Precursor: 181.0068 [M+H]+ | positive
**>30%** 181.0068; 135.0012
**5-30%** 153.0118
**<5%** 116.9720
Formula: C7H4N2O2S
Fragments: 153.0118 C6H5N2OS+; 135.0012 C6H3N2S+
Groups: carboxylic acid; thiophene; pyrimidine
Smiles: O=C(O)c1ncnc2sccc12
Instrument: Orbitrap ID-X
Collision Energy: NCE 20%
